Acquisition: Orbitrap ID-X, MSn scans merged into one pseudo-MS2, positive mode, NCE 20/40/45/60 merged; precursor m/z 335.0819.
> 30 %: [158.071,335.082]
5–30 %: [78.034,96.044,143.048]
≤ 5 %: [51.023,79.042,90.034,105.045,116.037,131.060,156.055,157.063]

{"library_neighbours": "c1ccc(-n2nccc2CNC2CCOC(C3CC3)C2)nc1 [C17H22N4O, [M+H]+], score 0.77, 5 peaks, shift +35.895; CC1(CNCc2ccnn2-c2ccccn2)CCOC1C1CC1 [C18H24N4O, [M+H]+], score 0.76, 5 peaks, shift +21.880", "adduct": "[M+H]+", "candidate_formulas": "C15H10N8S (-0.9 ppm), C19H14ClF3 (+3.0 ppm), C12H16FN2O6P (+4.9 ppm); 52 CHNOPSFCl formulas within 5 ppm", "formula": "C15H10N8S", "smiles": "Cc1nc2ccccn2c1-c1nnc2sc(-c3cnccn3)nn12"}
